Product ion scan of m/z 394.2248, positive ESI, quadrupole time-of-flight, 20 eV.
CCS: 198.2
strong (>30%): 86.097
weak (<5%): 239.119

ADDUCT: [M+H]+
NEUTRAL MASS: 393.2165
FORMULA: C22H27N5O2
FRAGMENTS: 86.097 C5H12N+
NAME: N-(1-{5-[(diethylamino)methyl]-1,2,4-oxadiazol-3-yl}cyclopentyl)quinoline-2-carboxamide
SMILES: CCN(CC)Cc1nc(C2(NC(=O)c3ccc4ccccc4n3)CCCC2)no1
